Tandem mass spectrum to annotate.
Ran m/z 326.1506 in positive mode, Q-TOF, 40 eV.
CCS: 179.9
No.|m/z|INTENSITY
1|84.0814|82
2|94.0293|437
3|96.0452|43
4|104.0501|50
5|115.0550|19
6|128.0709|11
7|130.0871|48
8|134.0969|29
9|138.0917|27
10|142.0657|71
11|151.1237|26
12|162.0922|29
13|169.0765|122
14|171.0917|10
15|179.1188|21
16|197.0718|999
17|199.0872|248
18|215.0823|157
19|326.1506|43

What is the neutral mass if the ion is [M+H]+? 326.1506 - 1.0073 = 325.1433 Da.
There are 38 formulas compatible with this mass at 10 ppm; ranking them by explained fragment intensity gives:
C18H19N3O3 +2.1 ppm, 100%
C11H16FN9O2 +6.8 ppm, 100%
C9H21FN7O3P +1.8 ppm, 98%
Parsimony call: C18H19N3O3 (+2.1 ppm, RDBE 11) beats C11H16FN9O2, which covers the fragments equally but needs more heteroatom kinds.
Candidate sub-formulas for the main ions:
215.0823 C12H11N2O2+, loss of C6H9NO
199.0872 C12H11N2O+, loss of C6H9NO2
197.0718 C12H9N2O+, loss of C6H11NO2
169.0765 C11H9N2+, loss of C7H11NO3
94.0293 C5H4NO+, loss of C13H16N2O2
Fragmentation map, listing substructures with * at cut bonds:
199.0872 *C(=O)c1cnc(-c2ccccc2)nc1C
197.0718 *C(=O)c1cnc(-c2ccccc2)nc1C
169.0765 *c1cnc(-c2ccccc2)nc1C
Formula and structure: C18H19N3O3; Cc1nc(-c2ccccc2)ncc1C(=O)N1CCCCC1C(=O)O
